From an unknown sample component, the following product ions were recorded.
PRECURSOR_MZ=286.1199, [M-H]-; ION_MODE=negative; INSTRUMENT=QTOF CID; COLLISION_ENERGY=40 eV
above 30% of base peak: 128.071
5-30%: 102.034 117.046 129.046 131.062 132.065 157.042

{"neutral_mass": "287.1270", "formula": "C15H17N3O3", "smiles": "O=C(O)C1CCN(C(=O)Cn2cnc3ccccc32)CC1"}
